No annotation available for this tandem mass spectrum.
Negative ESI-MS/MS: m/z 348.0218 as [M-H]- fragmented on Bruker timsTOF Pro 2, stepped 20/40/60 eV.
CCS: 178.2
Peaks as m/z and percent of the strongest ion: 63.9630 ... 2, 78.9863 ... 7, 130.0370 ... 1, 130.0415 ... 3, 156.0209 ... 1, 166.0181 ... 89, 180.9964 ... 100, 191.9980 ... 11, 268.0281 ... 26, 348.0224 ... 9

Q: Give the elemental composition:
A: C15H12ClN3O3S
Q: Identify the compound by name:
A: N-(6-chloro-1H-1,3-benzodiazol-2-yl)-2-methanesulfonylbenzamide
Q: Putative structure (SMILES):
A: CS(=O)(=O)c1ccccc1C(=O)Nc1nc2ccc(Cl)cc2[nH]1
